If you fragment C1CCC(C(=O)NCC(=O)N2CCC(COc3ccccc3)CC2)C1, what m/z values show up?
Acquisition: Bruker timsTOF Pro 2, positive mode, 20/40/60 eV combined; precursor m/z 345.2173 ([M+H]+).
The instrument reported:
{"mz_array": [69.070,97.065,98.097,126.092,154.087,192.139,249.160,345.218],
 "intensity_array": [9,7,29,3,8,100,9,3]}
